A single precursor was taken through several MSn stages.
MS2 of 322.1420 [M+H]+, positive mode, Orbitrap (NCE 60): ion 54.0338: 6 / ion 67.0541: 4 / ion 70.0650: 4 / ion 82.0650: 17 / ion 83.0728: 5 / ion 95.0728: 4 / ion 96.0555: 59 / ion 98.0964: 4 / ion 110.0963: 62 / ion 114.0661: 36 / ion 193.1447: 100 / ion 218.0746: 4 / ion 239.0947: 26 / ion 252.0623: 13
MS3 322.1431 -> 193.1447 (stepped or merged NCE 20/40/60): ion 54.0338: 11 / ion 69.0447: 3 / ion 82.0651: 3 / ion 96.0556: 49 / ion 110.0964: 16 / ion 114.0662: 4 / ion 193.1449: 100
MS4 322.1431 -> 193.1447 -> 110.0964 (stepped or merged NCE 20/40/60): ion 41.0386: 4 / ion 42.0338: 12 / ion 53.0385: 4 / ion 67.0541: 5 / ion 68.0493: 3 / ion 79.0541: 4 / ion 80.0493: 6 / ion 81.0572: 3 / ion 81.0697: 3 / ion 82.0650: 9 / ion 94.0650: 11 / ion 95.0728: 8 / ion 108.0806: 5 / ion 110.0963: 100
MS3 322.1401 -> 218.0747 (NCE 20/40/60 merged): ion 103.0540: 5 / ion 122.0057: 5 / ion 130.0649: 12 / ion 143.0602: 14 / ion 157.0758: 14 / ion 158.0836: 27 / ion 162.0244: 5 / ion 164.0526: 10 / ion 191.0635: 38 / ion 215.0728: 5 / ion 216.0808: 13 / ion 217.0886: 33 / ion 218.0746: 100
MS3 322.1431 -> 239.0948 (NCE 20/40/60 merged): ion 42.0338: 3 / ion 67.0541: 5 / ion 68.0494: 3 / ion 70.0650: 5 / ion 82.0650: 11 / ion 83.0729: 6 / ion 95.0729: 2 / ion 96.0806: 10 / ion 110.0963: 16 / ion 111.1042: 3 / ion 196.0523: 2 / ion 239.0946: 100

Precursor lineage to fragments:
C15H21ClN5O+ -(C5H4ClNO)-> C10H17N4+ -(C3H5N3)-> C7H12N+
C15H21ClN5O+ -(C3H5N3)-> C12H16ClN2O+
Formula: C15H20ClN5O
Smiles: Cn1ncnc1CN1CCC(COc2ccncc2Cl)CC1
